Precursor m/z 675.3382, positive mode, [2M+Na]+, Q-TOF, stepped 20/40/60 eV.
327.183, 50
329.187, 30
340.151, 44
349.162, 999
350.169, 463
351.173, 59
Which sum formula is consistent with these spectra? C18H22N4O2. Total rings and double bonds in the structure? 10.
